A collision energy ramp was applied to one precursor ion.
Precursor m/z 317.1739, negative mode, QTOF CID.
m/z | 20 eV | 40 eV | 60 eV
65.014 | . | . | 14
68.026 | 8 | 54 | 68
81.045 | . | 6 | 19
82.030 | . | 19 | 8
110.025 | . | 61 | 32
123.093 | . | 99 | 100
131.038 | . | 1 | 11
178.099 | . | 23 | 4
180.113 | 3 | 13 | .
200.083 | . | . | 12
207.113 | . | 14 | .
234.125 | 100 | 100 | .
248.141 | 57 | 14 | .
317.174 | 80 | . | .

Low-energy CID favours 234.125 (C12H16N3O2-), whereas high-energy CID favours 123.093 (C7H11N2-).
adduct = [M-H]-
fragments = 248.141 C13H18N3O2-; 234.125 C12H16N3O2-; 207.113 C11H15N2O2-; 200.083 C11H10N3O-; 180.113 C9H14N3O-; 178.099 C9H12N3O-; 123.093 C7H11N2-; 110.025 C5H4NO2-
formula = C15H22N6O2
smiles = CC(C)(C)c1cc(C(=O)N2CCC(O)(Cn3ccnn3)C2)[nH]n1
